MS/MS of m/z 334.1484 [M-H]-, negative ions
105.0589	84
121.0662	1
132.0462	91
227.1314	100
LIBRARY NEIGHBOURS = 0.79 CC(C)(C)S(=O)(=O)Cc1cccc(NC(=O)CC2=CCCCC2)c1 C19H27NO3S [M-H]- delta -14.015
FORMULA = C18H25NO3S
GROUPS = amide, methoxy, benzene ring
SMILES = COCCS(=O)Cc1cccc(NC(=O)C2CC3CCC2C3)c1
INSTRUMENT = Bruker timsTOF Pro 2
COLLISION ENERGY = 60 eV
CCS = 182.9
